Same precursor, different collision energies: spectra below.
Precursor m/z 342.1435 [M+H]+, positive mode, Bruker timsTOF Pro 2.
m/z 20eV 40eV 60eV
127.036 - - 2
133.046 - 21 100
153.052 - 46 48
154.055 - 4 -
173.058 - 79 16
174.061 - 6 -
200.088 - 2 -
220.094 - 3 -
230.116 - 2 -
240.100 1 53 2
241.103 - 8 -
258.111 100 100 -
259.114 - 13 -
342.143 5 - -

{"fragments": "258.111 C13H15F3NO+; 240.100 C13H13F3N+; 173.058 C9H8F3+", "formula": "C16H18F3N3O2", "smiles": "Cc1noc(C2CC(O)CN2CCc2cccc(C(F)(F)F)c2)n1"}
